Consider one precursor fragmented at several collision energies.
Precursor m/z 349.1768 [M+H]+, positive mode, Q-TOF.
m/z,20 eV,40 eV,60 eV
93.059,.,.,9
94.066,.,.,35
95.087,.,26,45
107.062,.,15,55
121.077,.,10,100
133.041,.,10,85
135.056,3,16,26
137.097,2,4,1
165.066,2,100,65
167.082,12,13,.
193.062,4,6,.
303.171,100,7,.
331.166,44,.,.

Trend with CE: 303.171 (C17H23N2O3+) dominant early, 121.077 (C7H9N2+) dominant late.
1. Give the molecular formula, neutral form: C18H24N2O5
2. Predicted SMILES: COC(=O)Nc1ccc(NC(=O)CC2(C(=O)O)CCCCCC2)cc1
